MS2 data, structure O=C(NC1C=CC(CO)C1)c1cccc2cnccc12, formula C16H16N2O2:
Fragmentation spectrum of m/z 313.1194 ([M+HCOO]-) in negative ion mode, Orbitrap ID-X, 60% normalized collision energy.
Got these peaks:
strong (>30%): 41.9981 [CNO-] 44.9977
medium (5-30%): 128.0501 [C9H6N-]
